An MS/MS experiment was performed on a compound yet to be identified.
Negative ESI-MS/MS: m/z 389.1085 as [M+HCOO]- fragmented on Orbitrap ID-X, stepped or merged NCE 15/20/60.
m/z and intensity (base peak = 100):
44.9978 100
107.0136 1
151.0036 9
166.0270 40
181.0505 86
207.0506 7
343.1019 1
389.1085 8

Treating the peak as [M+HCOO]- leaves a neutral of 389.1085 - 44.9982 = 344.1103 Da.
42 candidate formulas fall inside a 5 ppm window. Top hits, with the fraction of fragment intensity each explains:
C15H20O9 -1.3 ppm, 99%
C14H15F3N4O3 +2.0 ppm, 100%
C12H17F5N4S +2.6 ppm, 100%
C12H12N10O3 +2.7 ppm, 100%
Tied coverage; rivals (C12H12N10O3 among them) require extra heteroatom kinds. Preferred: C15H20O9, -1.3 ppm, RDBE 6.
Going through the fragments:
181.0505 C9H9O4-, loss of C7H12O7
166.0270 C8H6O4-, loss of C8H15O7
44.9978 CHO2-, loss of C15H20O9
Give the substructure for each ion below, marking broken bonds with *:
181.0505 *Oc1ccc(C(=O)OC)cc1OC
Compound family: Phenylpropanoids and polyketides / Tannins
Thus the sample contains Methyl vanillate glucoside (C15H20O9), drawn as COC(=O)c1ccc(OC2OC(CO)C(O)C(O)C2O)c(OC)c1.
